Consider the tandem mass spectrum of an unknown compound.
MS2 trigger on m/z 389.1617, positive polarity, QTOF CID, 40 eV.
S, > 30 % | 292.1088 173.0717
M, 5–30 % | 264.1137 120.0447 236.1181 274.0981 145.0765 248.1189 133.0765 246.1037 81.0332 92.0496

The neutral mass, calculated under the [M+H]+ assumption, is 389.1617 - 1.0073 = 388.1544 Da.
115 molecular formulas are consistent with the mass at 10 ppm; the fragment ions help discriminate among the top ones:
C15H26ClN6O2P +0.2 ppm, 85%
C15H20N10OS +0.5 ppm, 88%
C13H22FN8O3P +2.0 ppm, 95%
C22H20N4O3 +2.3 ppm, 98%
C12H18F2N10O3 +3.3 ppm, 100%
Coverage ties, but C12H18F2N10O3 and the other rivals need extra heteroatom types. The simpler C22H20N4O3 is right (+2.3 ppm; RDBE 15).
Explaining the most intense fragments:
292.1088 C17H14N3O2+, loss of C5H7NO
274.0981 C17H12N3O+, loss of C5H9NO2
264.1137 C16H14N3O+, loss of C6H7NO2
248.1189 C16H14N3+, loss of C6H7NO3
236.1181 C15H14N3+, loss of C7H7NO3
173.0717 C10H9N2O+, loss of C12H12N2O2
145.0765 C9H9N2+, loss of C13H12N2O3
133.0765 C8H9N2+, loss of C14H12N2O3
120.0447 C7H6NO+, loss of C15H15N3O2
Likely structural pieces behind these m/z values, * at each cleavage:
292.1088 *C(=O)c1ccccc1NCc1cc(=O)n2cccc(C)c2n1
264.1137 *c1ccccc1NCc1cc(=O)n2cccc(C)c2n1
173.0717 *Cc1cc(=O)n2cccc(C)c2n1
Structure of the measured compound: N-[(furan-2-yl)methyl]-2-[({9-methyl-4-oxo-4H-pyrido[1,2-a]pyrimidin-2-yl}methyl)amino]benzamide, C22H20N4O3, Cc1cccn2c(=O)cc(CNc3ccccc3C(=O)NCc3ccco3)nc12.
